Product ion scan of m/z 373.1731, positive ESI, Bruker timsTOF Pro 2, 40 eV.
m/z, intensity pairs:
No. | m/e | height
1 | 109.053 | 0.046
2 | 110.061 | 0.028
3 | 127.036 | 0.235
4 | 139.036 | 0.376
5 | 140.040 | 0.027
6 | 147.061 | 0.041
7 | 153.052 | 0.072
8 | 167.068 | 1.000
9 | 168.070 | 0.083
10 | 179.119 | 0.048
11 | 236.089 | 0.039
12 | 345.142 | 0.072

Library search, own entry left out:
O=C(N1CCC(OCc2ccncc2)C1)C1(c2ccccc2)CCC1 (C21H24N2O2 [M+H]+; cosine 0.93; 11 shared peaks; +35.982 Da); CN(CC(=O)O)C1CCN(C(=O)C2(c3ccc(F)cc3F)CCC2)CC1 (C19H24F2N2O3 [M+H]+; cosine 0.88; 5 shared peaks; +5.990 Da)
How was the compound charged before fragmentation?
[M+H]+
Which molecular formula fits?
C21H22F2N2O2
List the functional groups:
amide; benzene ring; pyridine; pyrrolidine; aryl fluoride
Give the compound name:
4-[({1-[1-(2,4-difluorophenyl)cyclobutanecarbonyl]pyrrolidin-3-yl}oxy)methyl]pyridine
Structure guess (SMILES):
O=C(N1CCC(OCc2ccncc2)C1)C1(c2ccc(F)cc2F)CCC1
